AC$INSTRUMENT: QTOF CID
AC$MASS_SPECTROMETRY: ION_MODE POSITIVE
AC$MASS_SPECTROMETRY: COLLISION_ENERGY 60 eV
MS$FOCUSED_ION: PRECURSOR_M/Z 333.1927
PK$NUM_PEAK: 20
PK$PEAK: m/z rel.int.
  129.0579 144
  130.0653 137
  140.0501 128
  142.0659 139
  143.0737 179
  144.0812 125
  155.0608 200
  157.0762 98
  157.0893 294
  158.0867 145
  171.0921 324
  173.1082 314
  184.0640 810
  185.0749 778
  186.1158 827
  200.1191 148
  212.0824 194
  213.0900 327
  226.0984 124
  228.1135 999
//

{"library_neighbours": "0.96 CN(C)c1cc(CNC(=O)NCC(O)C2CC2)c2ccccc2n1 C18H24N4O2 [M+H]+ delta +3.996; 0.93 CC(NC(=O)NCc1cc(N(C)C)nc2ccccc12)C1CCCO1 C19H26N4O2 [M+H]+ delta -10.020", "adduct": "[M+H]+", "candidate_formulas": "C10H24N10OS (-0.3 ppm), C17H24N4O3 (+1.8 ppm), C12H25ClN8O (+4.3 ppm), C15H21FN8 (-5.7 ppm); 26 CHNOPSFCl formulas within 10 ppm", "formula": "C17H24N4O3", "fragments": "228.1135 C13H14N3O+, 186.1158 C12H14N2+, 184.0640 C11H8N2O+", "smiles": "CN(C)c1cc(CNC(=O)NC(C)(CO)CO)c2ccccc2n1"}
